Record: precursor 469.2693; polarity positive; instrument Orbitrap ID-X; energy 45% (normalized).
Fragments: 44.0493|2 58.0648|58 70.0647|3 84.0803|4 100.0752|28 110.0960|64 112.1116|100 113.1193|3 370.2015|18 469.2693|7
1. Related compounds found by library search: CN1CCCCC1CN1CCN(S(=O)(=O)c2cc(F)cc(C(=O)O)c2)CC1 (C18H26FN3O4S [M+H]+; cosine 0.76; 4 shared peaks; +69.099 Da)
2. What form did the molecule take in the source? [M+H]+
3. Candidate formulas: C27H36N2O5 (-0.9 ppm), C21H45N2O3PS2 (+2.4 ppm), C16H38ClN10O2P (+3.2 ppm); 57 CHNOPSFCl formulas within 5 ppm
4. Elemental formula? C27H36N2O5
5. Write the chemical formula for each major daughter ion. 112.1116 C7H14N+; 110.0960 C7H12N+; 58.0648 C3H8N+
6. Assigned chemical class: Organoheterocyclic compounds / Benzoxazepines
7. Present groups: amide, methoxy, tertiary amine, benzene ring, piperidine
8. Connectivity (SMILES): C1(COc2cc(-c3ccc(OC)c(OC)c3)cc3c2OCCN(C(=O)CC)C3)CCCN(C)C1
9. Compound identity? I-CBP112
